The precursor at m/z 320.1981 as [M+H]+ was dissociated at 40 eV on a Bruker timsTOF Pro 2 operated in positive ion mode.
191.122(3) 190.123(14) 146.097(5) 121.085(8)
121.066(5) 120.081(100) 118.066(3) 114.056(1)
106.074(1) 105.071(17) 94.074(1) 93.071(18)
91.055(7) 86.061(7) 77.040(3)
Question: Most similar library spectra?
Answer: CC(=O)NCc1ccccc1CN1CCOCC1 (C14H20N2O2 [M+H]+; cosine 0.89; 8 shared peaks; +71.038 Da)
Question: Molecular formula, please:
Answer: C17H25N3O3
Question: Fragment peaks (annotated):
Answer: 120.081 C8H10N+; 105.071 C8H9+; 93.071 C7H9+
Question: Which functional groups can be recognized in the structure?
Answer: amide, tertiary amine, benzene ring, morpholine
Question: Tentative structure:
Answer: CC(=O)NC(C)C(=O)NCc1ccccc1CN1CCOCC1
Question: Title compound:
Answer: (2S)-2-acetamido-N-({2-[(morpholin-4-yl)methyl]phenyl}methyl)propanamide
